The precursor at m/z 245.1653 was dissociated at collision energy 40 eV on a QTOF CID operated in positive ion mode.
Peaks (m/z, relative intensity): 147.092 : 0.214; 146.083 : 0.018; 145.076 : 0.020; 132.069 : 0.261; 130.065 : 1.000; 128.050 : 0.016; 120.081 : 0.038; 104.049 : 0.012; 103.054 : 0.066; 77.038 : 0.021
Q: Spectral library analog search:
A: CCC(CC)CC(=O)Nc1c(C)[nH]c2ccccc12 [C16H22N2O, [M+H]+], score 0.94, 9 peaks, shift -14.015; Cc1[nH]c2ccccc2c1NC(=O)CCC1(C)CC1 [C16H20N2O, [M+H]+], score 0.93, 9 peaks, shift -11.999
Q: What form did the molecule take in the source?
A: [M+H]+
Q: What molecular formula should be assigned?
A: C15H20N2O
Q: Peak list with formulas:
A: 147.092 C9H11N2+; 132.069 C8H8N2+; 130.065 C9H8N+
Q: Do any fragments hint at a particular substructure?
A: 77.038 = phenyl
Q: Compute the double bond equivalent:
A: 7
Q: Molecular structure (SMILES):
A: Cc1[nH]c2ccccc2c1NC(=O)CC(C)(C)C
Q: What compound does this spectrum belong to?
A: 3,3-dimethyl-N-(2-methyl-1H-indol-3-yl)butanamide
